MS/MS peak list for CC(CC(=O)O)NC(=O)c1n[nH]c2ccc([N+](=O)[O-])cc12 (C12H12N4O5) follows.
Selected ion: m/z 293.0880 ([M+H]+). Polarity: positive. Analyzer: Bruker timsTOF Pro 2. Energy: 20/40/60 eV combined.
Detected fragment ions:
- large [over 30%]: 144.032 [C8H4N2O+]; 190.025 [C8H4N3O3+]; 233.068 [C10H9N4O3+]
- medium [5 to 30%]: 116.037 [C7H4N2+]; 275.079 [C12H11N4O4+]
- small [up to 5%]: 69.034 [C4H5O+]; 89.026; 104.038; 207.052 [C8H7N4O3+]
